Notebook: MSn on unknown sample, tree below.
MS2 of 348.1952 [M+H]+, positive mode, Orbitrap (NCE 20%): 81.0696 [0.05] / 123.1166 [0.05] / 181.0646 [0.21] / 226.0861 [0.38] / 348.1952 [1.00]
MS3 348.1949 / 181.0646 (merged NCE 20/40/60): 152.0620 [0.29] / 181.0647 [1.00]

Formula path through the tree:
C23H26NO2+, minus C10H17NO gives C13H9O+
{"formula": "C23H25NO2", "smiles": "CC(NC(=O)C1c2ccccc2Oc2ccccc21)C1CC2CCC1C2"}
